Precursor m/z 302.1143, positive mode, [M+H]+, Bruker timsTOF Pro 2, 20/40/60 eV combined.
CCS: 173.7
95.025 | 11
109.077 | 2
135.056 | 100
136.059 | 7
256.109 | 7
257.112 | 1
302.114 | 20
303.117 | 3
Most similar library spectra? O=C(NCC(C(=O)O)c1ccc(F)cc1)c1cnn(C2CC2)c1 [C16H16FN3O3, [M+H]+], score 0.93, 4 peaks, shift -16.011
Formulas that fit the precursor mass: C8H12F5N7 (-1.4 ppm), C15H15N3O4 (+2.5 ppm), C13H12FN7O (-5.7 ppm), C10H21FNO6P (-6.7 ppm), C10H15F4N3O3 (+6.9 ppm); 38 CHNOPSFCl formulas within 10 ppm
Candidate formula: C15H15N3O4
Can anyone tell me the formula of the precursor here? C15H16N3O4+
Note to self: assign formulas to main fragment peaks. 256.109 C14H14N3O2+; 135.056 C7H7N2O+; 95.025 C4H3N2O+
Any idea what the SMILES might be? O=C(O)COc1cccc(NC(=O)c2cnn(C3CC3)c2)c1
